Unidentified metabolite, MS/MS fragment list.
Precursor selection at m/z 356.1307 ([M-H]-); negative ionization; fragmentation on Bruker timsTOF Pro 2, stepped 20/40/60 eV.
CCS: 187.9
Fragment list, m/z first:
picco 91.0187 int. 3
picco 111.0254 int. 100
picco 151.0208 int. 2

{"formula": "C20H20FNO4", "smiles": "O=C(COc1ccc(F)cc1)N1CCC(C(=O)O)(c2ccccc2)CC1"}
